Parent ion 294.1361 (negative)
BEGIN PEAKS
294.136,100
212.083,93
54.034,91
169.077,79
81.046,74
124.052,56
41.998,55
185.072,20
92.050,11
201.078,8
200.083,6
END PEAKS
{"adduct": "[M-H]-", "neutral_mass": "295.1433", "formula": "C16H17N5O", "precursor_ion": "C16H16N5O-", "smiles": "Cn1nccc1C(=O)NCCc1cnn(-c2ccccc2)c1", "instrument": "Orbitrap ID-X", "collision_energy": "merged NCE 20/30/60"}
